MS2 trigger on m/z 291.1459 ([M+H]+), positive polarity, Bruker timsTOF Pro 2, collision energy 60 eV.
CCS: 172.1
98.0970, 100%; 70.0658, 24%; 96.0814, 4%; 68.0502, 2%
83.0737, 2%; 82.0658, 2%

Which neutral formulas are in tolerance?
C9H21F3N4OS (-0.7 ppm), C14H18N4O3 (+2.5 ppm), C12H20F2N4S (+3.3 ppm), C14H26O2S2 (+4.1 ppm), C9H16F2N8O (-10.0 ppm); 19 CHNOPSFCl formulas within 10 ppm
Elemental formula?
C14H18N4O3
Fragment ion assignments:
98.0970 C6H12N+; 96.0814 C6H10N+; 70.0658 C4H8N+
Seeing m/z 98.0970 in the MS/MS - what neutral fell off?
C8H7N3O3
Proposed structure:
CN1CCCCC1C(=O)NCc1noc(-c2ccco2)n1
